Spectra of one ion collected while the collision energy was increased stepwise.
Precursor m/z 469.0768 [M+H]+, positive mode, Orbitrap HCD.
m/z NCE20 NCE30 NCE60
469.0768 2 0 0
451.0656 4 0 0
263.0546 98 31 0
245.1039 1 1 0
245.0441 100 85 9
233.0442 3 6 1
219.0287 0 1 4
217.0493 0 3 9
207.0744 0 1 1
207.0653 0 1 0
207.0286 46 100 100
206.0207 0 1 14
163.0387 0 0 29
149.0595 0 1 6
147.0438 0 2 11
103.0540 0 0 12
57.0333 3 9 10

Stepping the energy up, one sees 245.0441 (C13H9O5+) lose its lead to 207.0286 (C10H7O5+).
1. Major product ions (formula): 263.0546 C13H11O6+, 245.0441 C13H9O5+, 207.0286 C10H7O5+, 206.0207 C10H6O5+, 163.0387 C9H7O3+, 147.0438 C9H7O2+, 103.0540 C8H7+, 57.0333 C3H5O+
2. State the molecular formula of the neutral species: C23H16O11
3. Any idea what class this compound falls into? Organoheterocyclic compounds > Benzopyrans > 1-benzopyrans
4. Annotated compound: cromolyn
5. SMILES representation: O=C(O)c1cc(=O)c2c(OCC(O)COc3cccc4oc(C(=O)O)cc(=O)c34)cccc2o1
